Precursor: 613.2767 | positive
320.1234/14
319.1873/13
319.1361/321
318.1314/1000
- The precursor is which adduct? [2M+Na]+
- What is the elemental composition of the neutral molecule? C16H17N5O
- Annotate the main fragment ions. 318.1314 C16H17N5NaO+
- MS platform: Bruker timsTOF Pro 2
- Collision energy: 40 eV
- CCS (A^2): 247.1
